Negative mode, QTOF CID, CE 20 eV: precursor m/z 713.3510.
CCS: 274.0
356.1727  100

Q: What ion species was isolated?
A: [2M-H]-
Q: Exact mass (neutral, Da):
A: 357.1801
Q: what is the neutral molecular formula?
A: C18H23N5O3
Q: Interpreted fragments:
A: 356.1727 C18H22N5O3-
